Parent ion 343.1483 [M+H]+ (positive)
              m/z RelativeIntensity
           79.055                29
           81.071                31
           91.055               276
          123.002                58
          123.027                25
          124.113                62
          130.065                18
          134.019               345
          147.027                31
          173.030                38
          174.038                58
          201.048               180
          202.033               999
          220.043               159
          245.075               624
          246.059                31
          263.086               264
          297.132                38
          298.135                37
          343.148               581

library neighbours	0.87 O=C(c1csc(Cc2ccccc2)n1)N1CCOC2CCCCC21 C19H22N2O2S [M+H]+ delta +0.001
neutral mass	342.1402
formula	C19H22N2O2S
rdbe	10
name	9-(2-benzyl-1,3-thiazole-4-carbonyl)-6-oxa-9-azaspiro[3.6]decane
smiles	O=C(c1csc(Cc2ccccc2)n1)N1CCOCC2(CCC2)C1
instrument	Bruker timsTOF Pro 2
collision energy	20/40/60 eV combined
ccs	183.4
